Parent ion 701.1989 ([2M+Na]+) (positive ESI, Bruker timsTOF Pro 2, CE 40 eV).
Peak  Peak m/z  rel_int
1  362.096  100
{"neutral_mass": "339.1041", "formula": "C18H17N3O2S", "precursor_ion": "C36H34N6NaO4S2+", "smiles": "NC(=O)C1c2ccccc2CCN1Cc1csc(-c2ccoc2)n1", "name": "2-{[2-(furan-3-yl)-1,3-thiazol-4-yl]methyl}-1,2,3,4-tetrahydroisoquinoline-1-carboxamide"}
